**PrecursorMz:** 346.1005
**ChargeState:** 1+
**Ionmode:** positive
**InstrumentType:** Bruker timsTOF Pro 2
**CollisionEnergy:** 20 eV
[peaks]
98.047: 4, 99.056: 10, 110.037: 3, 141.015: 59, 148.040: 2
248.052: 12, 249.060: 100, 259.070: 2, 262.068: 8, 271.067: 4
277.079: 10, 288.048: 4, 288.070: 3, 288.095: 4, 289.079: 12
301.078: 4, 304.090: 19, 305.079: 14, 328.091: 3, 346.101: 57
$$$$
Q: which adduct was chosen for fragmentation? [M+H]+. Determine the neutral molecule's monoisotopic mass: 345.0925. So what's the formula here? C17H13F2N3O3. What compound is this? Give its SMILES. Cc1noc(COc2ccc(NC(=O)c3cc(F)ccc3F)cc2)n1.
